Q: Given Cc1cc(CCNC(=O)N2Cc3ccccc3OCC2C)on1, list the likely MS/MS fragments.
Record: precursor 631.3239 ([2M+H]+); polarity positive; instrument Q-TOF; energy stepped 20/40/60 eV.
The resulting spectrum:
# w [below 5%]
147.0806 [C10H11O+]
# m [5-30%]
190.0873 [C11H12NO2+]; 210.1238 [C10H16N3O2+]
# s [above 30% of base peak]
164.1073 [C10H14NO+]; 316.1663 [C17H22N3O3+]
